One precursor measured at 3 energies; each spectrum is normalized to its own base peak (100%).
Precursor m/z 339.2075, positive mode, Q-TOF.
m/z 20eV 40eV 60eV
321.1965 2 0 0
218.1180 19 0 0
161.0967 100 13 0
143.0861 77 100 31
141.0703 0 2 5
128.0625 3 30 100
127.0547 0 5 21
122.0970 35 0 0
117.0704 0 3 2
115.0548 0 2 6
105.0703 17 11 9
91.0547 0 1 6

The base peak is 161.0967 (C11H13O+) when the collision energy is low and 128.0625 (C10H8+) when it is high.
How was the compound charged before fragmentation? [M+H]+
Which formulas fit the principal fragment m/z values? 218.1180 C13H16NO2+, 161.0967 C11H13O+, 143.0861 C11H11+, 128.0625 C10H8+, 127.0547 C10H7+, 122.0970 C8H12N+, 105.0703 C8H9+
Formula: C21H26N2O2
Which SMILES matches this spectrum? O=C(CNC(=O)c1ccccc1CC(C)C)NCCc1ccccc1
